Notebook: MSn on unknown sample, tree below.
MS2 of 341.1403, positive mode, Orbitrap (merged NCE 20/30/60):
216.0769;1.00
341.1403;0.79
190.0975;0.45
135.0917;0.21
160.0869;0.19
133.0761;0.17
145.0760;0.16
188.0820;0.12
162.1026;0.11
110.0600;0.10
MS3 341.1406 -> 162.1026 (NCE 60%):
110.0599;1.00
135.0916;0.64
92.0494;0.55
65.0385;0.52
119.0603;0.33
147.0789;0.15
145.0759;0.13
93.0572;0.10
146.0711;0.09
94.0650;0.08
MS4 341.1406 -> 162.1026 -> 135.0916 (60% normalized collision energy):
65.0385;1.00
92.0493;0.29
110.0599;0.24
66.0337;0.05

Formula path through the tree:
C18H18FN4O2+ -(C9H6FNO2)-> C9H12N3+ -(CHN)-> C8H11N2+
1. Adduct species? [M+H]+
2. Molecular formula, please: C18H17FN4O2
3. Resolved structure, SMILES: Cc1ccn2c(=O)c(NC(=O)Nc3ccc(C)c(F)c3)c(C)nc2c1
